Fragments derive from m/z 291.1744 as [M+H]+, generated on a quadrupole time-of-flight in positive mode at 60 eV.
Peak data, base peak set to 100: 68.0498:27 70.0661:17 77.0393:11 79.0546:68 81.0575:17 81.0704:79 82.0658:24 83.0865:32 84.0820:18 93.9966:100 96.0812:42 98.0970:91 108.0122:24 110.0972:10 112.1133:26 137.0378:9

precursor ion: C13H27N2O3S+
fragments: 98.0970 C6H12N+, 93.9966 CH4NO2S+, 81.0704 C6H9+
formula: C13H26N2O3S
groups: alcohol, sulfonamide
smiles: N1(S(=O)(=O)N(C)C2CCCCC2)CCCC(O)CC1
name: N-cyclohexyl-4-hydroxy-N-methylazepane-1-sulfonamide
